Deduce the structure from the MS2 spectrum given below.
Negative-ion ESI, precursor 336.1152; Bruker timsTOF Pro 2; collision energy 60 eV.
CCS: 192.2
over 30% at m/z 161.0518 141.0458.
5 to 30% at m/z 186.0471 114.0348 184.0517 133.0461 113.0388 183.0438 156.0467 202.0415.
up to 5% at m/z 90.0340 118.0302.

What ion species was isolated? [M-H]-
Determine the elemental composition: C19H16FN3O2
Structure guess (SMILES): O=C(NC1c2ccccc2CC1O)c1c[nH]nc1-c1ccccc1F
